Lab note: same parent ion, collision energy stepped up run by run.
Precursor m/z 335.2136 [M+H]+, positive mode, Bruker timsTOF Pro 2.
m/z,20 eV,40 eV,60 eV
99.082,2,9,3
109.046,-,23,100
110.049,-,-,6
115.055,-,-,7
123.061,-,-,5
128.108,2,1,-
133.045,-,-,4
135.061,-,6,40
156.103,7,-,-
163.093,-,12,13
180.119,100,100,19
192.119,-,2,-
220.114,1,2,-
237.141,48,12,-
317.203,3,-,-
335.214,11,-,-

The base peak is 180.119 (C11H15FN+) when the collision energy is low and 109.046 (C7H6F+) when it is high.
Assigned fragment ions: 237.141 C13H18FN2O+; 180.119 C11H15FN+; 163.093 C11H12F+; 135.061 C9H8F+; 109.046 C7H6F+. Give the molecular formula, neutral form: C19H27FN2O2. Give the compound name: N-(2-{2-[(4-fluorophenyl)methyl]pyrrolidin-1-yl}-2-oxoethyl)-3,3-dimethylbutanamide. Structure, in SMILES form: c1cc(CC2CCCN2C(=O)CNC(=O)CC(C)(C)C)ccc1F.
